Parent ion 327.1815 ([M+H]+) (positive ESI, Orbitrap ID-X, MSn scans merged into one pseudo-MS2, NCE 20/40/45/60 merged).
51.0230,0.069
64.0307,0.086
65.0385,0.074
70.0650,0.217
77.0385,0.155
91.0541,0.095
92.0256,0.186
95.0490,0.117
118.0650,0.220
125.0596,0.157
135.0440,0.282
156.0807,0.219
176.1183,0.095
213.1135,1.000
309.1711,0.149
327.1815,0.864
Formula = C18H22N4O2
Fragments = 213.1135 C12H13N4+; 125.0596 C7H9O2+; 92.0256 C6H4O+; 77.0385 C6H5+; 70.0650 C4H8N+
Class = Organoheterocyclic compounds / Azaspirodecane derivatives
Smiles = Cc1cccc(-c2nnc(C)c(N3CCC4(CC3)OCCO4)n2)c1
